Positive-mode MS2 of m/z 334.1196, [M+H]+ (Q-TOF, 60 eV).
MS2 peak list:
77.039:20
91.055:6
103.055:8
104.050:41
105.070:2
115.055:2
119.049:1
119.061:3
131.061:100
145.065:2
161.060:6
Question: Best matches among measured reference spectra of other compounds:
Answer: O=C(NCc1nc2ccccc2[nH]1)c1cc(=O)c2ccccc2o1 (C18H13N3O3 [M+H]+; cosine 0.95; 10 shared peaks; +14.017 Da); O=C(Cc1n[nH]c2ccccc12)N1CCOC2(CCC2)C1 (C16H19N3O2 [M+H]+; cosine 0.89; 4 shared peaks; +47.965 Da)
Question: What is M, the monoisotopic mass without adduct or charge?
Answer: 333.1113
Question: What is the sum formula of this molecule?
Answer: C19H15N3O3
Question: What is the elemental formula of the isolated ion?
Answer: C19H16N3O3+
Question: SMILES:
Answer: Cc1ccc2oc(C(=O)NCc3nc4ccccc4[nH]3)cc(=O)c2c1
